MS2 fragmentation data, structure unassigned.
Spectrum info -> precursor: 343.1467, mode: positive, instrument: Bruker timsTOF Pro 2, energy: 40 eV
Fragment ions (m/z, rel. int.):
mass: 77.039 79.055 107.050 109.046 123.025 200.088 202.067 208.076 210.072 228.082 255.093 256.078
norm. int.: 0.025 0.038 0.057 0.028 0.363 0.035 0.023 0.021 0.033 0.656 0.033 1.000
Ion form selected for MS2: [M+H]+. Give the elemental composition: C19H19FN2O3. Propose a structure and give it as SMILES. c1cc(C(=O)NC2CCOC2)cc(NC(=O)c2ccccc2F)c1C.
